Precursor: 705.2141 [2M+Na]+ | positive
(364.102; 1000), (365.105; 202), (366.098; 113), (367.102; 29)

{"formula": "C16H23NO3S2", "fragments": "364.102 C16H23NNaO3S2+", "instrument": "Bruker timsTOF Pro 2", "collision_energy": "20 eV", "ccs": "256.4"}
